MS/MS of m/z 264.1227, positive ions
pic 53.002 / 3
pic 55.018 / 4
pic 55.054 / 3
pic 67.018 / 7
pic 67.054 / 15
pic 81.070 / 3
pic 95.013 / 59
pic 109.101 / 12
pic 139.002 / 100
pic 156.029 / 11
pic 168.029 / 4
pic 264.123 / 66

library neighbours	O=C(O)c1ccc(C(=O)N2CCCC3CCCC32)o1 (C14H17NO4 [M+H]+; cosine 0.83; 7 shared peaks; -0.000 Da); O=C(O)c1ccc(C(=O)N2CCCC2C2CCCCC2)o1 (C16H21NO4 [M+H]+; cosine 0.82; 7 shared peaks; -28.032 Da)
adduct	[M+H]+
neutral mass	263.1158
formula	C14H17NO4
rdbe	7
smiles	O=C(O)c1ccc(C(=O)N2CC3CCCCC3C2)o1
instrument	Orbitrap ID-X, MSn scans merged into one pseudo-MS2
collision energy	stepped or merged NCE 20/40/45/60
